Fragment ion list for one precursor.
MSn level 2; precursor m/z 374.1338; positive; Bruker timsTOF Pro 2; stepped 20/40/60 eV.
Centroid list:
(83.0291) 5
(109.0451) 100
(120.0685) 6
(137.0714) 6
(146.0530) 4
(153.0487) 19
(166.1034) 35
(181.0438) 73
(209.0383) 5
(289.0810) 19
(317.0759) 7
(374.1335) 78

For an [M+H]+ ion, the uncharged species has mass 374.1338 - 1.0073 = 373.1265 Da.
formula_candidates=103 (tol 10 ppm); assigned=C19H20FN3O2S; error=+1.3 ppm; rdbe=11
Peak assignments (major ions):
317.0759 C16H14FN2O2S+, loss of C3H7N
289.0810 C15H14FN2OS+, loss of C4H7NO
166.1034 C10H13FN+, loss of C9H8N2O2S
146.0530 C10H7F+, loss of C9H14N3O2S
109.0451 C7H6F+, loss of C12H15N3O2S; fluorobenzyl
Assign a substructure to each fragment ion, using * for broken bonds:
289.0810 *c1nc(CC(=O)N(Cc2ccccc2F)C2CC2)cs1
166.1034 *N(Cc1ccccc1F)C1CC1
109.0451 *Cc1ccccc1F
Confirmed: O=C1CCCN1c1nc(CC(=O)N(Cc2ccccc2F)C2CC2)cs1 (C19H20FN3O2S).
